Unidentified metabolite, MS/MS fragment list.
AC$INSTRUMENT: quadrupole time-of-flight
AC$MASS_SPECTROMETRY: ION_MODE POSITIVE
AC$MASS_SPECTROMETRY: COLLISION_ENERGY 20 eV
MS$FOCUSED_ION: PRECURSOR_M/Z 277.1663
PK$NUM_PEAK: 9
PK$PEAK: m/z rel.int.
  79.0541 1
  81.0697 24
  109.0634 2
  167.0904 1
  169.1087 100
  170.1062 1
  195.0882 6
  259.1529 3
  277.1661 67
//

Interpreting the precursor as [M+H]+ gives M = 277.1663 - 1.0073, i.e. 276.1590 Da.
Within 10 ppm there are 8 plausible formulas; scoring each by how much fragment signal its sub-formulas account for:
C14H20N4O2 +1.4 ppm, 99%
C9H21ClN8 +4.5 ppm, 96%
C12H25N2O3P -4.5 ppm, 97%
Fragment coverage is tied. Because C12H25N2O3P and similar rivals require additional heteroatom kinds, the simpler C14H20N4O2 is chosen (+1.4 ppm; RDBE 7).
So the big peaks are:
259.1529 C14H19N4O+, loss of water (H2O)
195.0882 C8H11N4O2+, loss of C6H10
169.1087 C7H13N4O+, loss of C7H8O
81.0697 C6H9+, loss of C8H12N4O2
Likely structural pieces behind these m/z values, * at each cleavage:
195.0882 *C(=O)N1CCC(c2nc(=O)[nH][nH]2)CC1
169.1087 *N1CCC(c2nc(=O)[nH][nH]2)CC1
81.0697 *C1CC2CC2C1
What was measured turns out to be O=C(C1CC2CC2C1)N1CCC(c2nc(=O)[nH][nH]2)CC1, i.e. C14H20N4O2.
